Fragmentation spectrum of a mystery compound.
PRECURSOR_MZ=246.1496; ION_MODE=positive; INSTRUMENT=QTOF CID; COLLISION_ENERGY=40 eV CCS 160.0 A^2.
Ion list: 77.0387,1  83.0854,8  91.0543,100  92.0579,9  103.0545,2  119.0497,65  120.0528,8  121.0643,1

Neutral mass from [M+H]+: 246.1496 - 1.0073 = 245.1423 Da.
My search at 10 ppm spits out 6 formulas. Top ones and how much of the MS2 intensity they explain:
C8H19N7S +0.2 ppm, 90%
C15H19NO2 +3.0 ppm, 91%
C10H20ClN5 +6.5 ppm, 38%
C8H16FN7O +9.3 ppm, 61%
Fragments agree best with C15H19NO2, which has 7 rings plus double bonds and a +3.0 ppm error.
Assign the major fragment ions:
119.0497 C8H7O+, loss of C7H13NO
91.0543 C7H7+, loss of C8H13NO2; benzyl/tropylium
83.0854 C6H11+, loss of C9H9NO2
Candidate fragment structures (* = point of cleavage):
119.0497 *C1Cc2ccccc2O1
91.0543 *Cc1ccccc1*
83.0854 *C1CCCCC1
Hit: N-cyclohexyl-2,3-dihydro-1-benzofuran-2-carboxamide, C15H19NO2, O=C(NC1CCCCC1)C1Cc2ccccc2O1
